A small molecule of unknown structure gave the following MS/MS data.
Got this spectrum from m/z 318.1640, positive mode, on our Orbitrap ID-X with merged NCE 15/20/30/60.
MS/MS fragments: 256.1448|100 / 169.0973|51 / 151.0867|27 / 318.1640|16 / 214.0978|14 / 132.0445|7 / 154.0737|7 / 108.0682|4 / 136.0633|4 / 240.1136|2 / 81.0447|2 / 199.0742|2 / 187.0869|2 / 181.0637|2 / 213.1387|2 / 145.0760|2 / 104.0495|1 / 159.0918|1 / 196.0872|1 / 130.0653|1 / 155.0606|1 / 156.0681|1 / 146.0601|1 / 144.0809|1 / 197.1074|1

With [M+H]+ as the ion type, we get M = 318.1640 - 1.0073 = 317.1567.
Only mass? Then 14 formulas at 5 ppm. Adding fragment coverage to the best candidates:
C9H25ClFN7S +0.8 ppm, 51%
C17H23N3OS +1.7 ppm, 76%
C14H24FN3O2S -1.9 ppm, 40%
C12H18F3N7 -2.7 ppm, 8%
C17H23N3OS accounts for the largest share of fragment intensity and is selected (+1.7 ppm, RDBE 8).
Which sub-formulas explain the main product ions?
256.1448 C15H18N3O+, loss of C2H6S
214.0978 C12H12N3O+, loss of C5H12S
151.0867 C8H11N2O+, loss of C9H13NS
136.0633 C7H8N2O+, loss of C10H16NS
132.0445 C8H6NO+, loss of C9H18N2S
108.0682 C6H8N2+, loss of C11H16NOS
Which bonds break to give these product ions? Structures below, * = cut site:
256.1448 *Cc1cccc(NC(=O)c2cc(C(C)C)n(C)n2)c1
214.0978 *Cc1cccc(NC(=O)c2cc(*)n(C)n2)c1
151.0867 *C(=O)c1cc(C(C)C)n(C)n1
132.0445 *Cc1cccc(NC(*)=O)c1
So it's CCSCc1cccc(NC(=O)c2cc(C(C)C)n(C)n2)c1, which fits C17H23N3OS.
